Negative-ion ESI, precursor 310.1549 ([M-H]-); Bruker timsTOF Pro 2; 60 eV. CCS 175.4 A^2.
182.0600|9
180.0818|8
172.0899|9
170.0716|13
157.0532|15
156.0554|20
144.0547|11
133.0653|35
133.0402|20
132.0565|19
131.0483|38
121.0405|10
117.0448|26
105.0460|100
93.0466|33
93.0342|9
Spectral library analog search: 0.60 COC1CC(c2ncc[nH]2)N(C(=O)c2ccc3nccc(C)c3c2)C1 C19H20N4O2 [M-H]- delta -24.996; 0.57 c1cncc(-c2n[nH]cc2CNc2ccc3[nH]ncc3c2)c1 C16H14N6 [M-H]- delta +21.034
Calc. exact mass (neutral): 311.1634
Which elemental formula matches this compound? C18H21N3O2
Assigned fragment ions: 133.0653 C9H9O-, 131.0483 C9H7O-, 105.0460 C6H5N2-
Proposed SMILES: COC1CC(c2ncc[nH]2)N(CC2=Cc3ccccc3OC2)C1
